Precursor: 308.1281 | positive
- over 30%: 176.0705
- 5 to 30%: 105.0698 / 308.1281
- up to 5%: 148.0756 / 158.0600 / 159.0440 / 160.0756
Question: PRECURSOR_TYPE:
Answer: [M+H-H2O]+
Question: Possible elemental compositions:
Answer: C19H19NO4 (-0.1 ppm), C7H19F4N7OS (+1.8 ppm), C12H19N7O2S (-2.2 ppm), C13H20N5O3P (+3.1 ppm), C14H19F4NO3 (+3.9 ppm); 23 CHNOPSFCl formulas within 5 ppm
Question: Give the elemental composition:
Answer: C19H19NO4
Question: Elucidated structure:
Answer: Cc1cccc(CC(=O)NCC(O)c2ccc(-c3ccco3)o2)c1
Question: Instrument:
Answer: Orbitrap ID-X
Question: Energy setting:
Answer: 15% (normalized)
